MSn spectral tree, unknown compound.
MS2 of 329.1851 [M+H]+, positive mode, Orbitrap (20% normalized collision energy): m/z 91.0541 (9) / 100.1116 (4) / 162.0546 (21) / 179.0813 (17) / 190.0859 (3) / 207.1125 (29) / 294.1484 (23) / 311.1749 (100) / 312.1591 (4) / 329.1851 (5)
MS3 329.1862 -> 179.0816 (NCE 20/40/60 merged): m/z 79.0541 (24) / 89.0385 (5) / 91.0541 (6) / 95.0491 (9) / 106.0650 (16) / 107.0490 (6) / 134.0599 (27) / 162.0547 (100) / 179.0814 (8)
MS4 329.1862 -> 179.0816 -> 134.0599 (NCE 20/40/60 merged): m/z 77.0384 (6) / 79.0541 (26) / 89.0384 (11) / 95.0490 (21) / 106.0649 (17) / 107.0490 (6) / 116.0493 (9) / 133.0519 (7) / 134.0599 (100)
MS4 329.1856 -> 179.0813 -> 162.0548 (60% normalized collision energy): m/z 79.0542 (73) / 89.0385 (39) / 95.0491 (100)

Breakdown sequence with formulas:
C19H25N2O3+ -(C10H14O)-> C9H11N2O2+ -(CH3NO)-> C8H8NO+
C19H25N2O3+ -(C10H14O)-> C9H11N2O2+ -(H3N)-> C9H8NO2+
1. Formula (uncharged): C19H24N2O3
2. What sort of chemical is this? Benzoic acids and derivatives
3. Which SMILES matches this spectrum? CC(CCc1ccccc1)NCC(O)c1ccc(O)c(C(N)=O)c1
4. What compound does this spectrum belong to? labetalol
